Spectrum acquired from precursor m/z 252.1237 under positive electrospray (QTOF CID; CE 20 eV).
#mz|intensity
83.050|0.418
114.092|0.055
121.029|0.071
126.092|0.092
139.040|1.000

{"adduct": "[M+H]+", "formula": "C13H17NO4", "smiles": "C1C(C)C1C(=O)N(C)Cc1cc(C(=O)O)c(C)o1", "name": "2-methyl-5-{[N-methyl-1-(2-methylcyclopropyl)formamido]methyl}furan-3-carboxylic acid"}
